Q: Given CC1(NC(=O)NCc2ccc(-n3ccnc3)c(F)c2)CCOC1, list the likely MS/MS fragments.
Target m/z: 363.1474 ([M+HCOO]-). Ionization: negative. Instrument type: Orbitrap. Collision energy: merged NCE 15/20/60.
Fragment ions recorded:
- 363.1477  158
- 317.1421  746
- 216.0577  20
- 161.0516  115
- 159.0560  145
- 141.0454  78
- 44.9979  999
- 41.9981  26
